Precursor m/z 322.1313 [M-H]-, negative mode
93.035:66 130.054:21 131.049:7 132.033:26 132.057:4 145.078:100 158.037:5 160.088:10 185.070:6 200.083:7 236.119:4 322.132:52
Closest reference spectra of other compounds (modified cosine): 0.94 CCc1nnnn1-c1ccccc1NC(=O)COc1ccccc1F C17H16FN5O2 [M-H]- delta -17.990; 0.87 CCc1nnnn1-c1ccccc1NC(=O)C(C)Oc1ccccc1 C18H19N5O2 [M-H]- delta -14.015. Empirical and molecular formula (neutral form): C17H17N5O2. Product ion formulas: 93.035 C6H5O-. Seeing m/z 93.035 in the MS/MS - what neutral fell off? C11H11N5O. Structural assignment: CCc1nnnn1-c1ccccc1NC(=O)COc1ccccc1. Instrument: Bruker timsTOF Pro 2. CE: stepped 20/40/60 eV. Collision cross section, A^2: 175.1.
